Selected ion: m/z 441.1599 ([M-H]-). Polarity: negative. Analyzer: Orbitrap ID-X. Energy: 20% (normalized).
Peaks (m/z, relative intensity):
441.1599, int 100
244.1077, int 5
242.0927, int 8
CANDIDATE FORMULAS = C22H26N4O4S (-0.7 ppm), C18H30F3N2O3PS (+1.1 ppm), C14H25ClF6N6O (-2.4 ppm), C14H30F3N2O8P (-4.5 ppm), C20H25F3N4O2S (+4.9 ppm); 114 CHNOPSFCl formulas within 5 ppm
FORMULA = C22H26N4O4S
RDBE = 12
NAME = 2-METHYL-N-(3-PHENYLPROPYL)-5-[4-(PYRROLIDINE-1-CARBONYL)-1H-PYRAZOL-5-YL]FURAN-3-SULFONAMIDE
SMILES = Cc1oc(-c2[nH]ncc2C(=O)N2CCCC2)cc1S(=O)(=O)NCCCc1ccccc1
